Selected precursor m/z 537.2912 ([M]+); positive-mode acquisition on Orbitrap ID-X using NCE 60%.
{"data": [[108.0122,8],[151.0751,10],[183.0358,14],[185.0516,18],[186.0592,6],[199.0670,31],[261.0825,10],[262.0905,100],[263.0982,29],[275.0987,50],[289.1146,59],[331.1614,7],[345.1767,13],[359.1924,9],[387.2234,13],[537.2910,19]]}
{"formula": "C36H42O2P+", "precursor_ion": "C36H42O2P+", "fragments": "289.1146 C20H18P+; 275.0987 C19H16P+; 262.0905 C18H15P+", "smiles": "c1cccc([P+](CCCCCCCCCCC2=CC(=O)C(C)=C(C)C2=O)(c2ccccc2)c2ccccc2)c1", "name": "SKQ-1 ion"}
